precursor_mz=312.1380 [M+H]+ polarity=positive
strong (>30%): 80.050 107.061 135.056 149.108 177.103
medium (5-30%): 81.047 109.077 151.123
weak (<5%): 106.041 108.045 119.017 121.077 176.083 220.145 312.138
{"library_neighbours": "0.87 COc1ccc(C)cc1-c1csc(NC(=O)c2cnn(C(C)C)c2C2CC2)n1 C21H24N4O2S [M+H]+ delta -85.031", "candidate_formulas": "C14H21N3O3S (+1.2 ppm), C8H22N7O2PS (+4.5 ppm), C16H19F2NO3 (-8.3 ppm), C10H23ClN5O2P (+9.4 ppm); 35 CHNOPSFCl formulas within 10 ppm", "formula": "C14H21N3O3S", "fragments": "220.145 C12H18N3O+; 177.103 C10H13N2O+; 151.123 C9H15N2+; 149.108 C9H13N2+; 135.056 C7H7N2O+; 109.077 C6H9N2+; 107.061 C6H7N2+; 80.050 C5H6N+", "smiles": "CCCn1ncc(C(=O)NC2CCS(=O)(=O)C2)c1C1CC1", "instrument": "Bruker timsTOF Pro 2", "collision_energy": "40 eV", "ccs": "176.1"}
